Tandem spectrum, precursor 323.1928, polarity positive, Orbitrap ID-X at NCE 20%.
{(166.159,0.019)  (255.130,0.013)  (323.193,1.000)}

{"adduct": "[M+H]+", "neutral_mass": "322.1857", "candidate_formulas": "C18H24F2N2O (-0.5 ppm), C8H22F4N8O (+0.8 ppm), C12H26N4O6 (+0.9 ppm), C21H23FN2 (+3.1 ppm); 12 CHNOPSFCl formulas within 5 ppm", "formula": "C18H24F2N2O", "smiles": "O=C(NCC1CCN(C2CCCC2)CC1)c1c(F)cccc1F"}
